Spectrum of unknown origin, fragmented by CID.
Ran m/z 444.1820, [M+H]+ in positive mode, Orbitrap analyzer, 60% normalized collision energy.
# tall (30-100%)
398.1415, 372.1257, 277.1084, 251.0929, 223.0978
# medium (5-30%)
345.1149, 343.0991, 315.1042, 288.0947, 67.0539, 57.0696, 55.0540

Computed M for [M+H]+: 444.1820 - 1.0073 = 443.1747
Against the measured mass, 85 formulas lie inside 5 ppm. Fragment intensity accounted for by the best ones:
C28H21N5O +0.3 ppm, 95%
C20H23ClFN9 -0.4 ppm, 96%
C21H27F2NO7 -1.9 ppm, 95%
C25H22FN5O2 -2.3 ppm, 100%
We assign C25H22FN5O2, which fits the MS/MS peaks best (-2.3 ppm; RDBE = 17).
Major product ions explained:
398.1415 C23H17FN5O+, loss of C2H6O
372.1257 C21H15FN5O+, loss of C4H8O
343.0991 C20H12FN4O+, loss of C5H11NO
277.1084 C16H13N4O+, loss of C9H10FNO
251.0929 C14H11N4O+, loss of C11H12FNO
223.0978 C13H11N4+, loss of C12H12FNO2
67.0539 C5H7+, loss of C20H16FN5O2
Substructure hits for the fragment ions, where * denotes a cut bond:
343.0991 *c1nccc2c(-c3ccc4c(c3)CC(=O)N4)c(-c3ccc(F)cc3)nn12
251.0929 *c1nn2c(*)nccc2c1-c1ccc2c(c1)CC(=O)N2
Structure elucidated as O=C1Cc2cc(-c3c(-c4ccc(F)cc4)nn4c(N5CCC(O)CC5)nccc34)ccc2N1; its formula is C25H22FN5O2.
